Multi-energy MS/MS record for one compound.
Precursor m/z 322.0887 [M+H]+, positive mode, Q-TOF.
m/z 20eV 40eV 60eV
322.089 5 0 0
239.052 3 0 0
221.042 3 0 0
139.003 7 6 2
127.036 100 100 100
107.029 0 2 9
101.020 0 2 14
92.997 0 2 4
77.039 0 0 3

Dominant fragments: 127.036 C7H5F2+. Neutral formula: C16H13F2NO4. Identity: 5-{cyclopropyl[(2,6-difluorophenyl)methyl]carbamoyl}furan-3-carboxylic acid. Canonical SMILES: O=C(O)c1coc(C(=O)N(Cc2c(F)cccc2F)C2CC2)c1.
